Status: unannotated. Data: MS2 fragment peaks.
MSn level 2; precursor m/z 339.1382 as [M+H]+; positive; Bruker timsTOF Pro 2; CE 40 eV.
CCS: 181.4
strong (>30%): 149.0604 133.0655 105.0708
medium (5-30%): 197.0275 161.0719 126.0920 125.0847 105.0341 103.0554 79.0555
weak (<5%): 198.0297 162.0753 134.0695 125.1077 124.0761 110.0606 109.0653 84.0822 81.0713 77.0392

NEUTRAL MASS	338.1300
PRECURSOR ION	C16H23N2O4S+
FRAGMENTS	197.0275 C9H9O3S+; 133.0655 C9H9O+; 126.0920 C7H12NO+; 125.0847 C7H11NO+; 105.0708 C8H9+; 105.0341 C7H5O+; 103.0554 C8H7+; 79.0555 C6H7+
DIAGNOSTIC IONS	84.0822 = tetrahydropyridinium (piperidine type)
FORMULA	C16H22N2O4S
RDBE	7
GROUPS	lactam; sulfonamide; benzene ring
NAME	N-(2,2-dimethyl-6-oxopiperidin-3-yl)-3,4-dihydro-2H-1-benzopyran-6-sulfonamide
SMILES	CC1(C)NC(=O)CCC1NS(=O)(=O)c1ccc2c(c1)CCCO2
